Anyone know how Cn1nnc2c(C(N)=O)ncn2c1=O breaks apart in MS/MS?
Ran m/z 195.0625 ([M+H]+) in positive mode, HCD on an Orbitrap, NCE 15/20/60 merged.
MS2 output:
"138.0411","100.0" (C4H4N5O+)
"55.0290","51.8"
"45.0335","12.8"
"67.0289","11.6"
"89.0596","7.0"
"65.0132","6.2"
"86.0033","5.6"
